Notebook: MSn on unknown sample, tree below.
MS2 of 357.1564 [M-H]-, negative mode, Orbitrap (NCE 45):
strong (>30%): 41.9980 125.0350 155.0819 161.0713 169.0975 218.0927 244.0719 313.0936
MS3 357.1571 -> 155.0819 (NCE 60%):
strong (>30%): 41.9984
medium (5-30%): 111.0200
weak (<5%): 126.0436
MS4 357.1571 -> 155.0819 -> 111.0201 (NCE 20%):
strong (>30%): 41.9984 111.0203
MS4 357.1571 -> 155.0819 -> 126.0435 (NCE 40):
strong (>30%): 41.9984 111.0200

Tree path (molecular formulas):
C18H21N4O4- -(C11H10N2O2)-> C7H11N2O2- -(C3H8)-> C4H3N2O2-
C18H21N4O4- -(C11H10N2O2)-> C7H11N2O2- -(C2H5)-> C5H6N2O2-
Which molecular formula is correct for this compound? C18H22N4O4. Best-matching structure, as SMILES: CCC1(CC)NC(=O)N(CC(=O)Nc2ccc3c(c2)C(=O)NCC3)C1=O.
